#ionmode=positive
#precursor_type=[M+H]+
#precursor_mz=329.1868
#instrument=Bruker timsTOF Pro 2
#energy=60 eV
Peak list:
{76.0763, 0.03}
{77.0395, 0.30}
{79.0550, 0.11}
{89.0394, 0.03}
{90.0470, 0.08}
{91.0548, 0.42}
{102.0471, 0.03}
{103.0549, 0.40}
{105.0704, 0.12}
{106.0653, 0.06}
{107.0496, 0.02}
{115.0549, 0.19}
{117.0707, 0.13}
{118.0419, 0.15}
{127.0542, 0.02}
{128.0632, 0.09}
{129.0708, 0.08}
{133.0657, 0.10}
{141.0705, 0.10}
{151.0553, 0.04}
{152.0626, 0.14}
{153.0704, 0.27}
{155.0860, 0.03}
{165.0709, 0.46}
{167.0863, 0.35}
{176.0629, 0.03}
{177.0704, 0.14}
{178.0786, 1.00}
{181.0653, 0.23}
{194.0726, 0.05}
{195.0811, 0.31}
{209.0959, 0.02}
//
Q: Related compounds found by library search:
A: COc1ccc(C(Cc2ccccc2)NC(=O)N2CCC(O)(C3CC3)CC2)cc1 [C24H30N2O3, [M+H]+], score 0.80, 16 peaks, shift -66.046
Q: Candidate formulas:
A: C19H24N2O3 (+2.5 ppm), C10H29N6O2PS (-4.6 ppm), C17H23F3N2O (+10.0 ppm); 39 CHNOPSFCl formulas within 10 ppm
Q: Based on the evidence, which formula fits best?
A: C19H24N2O3
Q: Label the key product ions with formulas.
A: 178.0786 C14H10+; 165.0709 C13H9+; 91.0548 C7H7+
Q: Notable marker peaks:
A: 91.0548 = benzyl/tropylium, 77.0395 = phenyl
Q: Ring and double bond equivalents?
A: 9
Q: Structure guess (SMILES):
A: c1ccc(OC)cc1CC(NC(=O)NCC(C)O)c1ccccc1
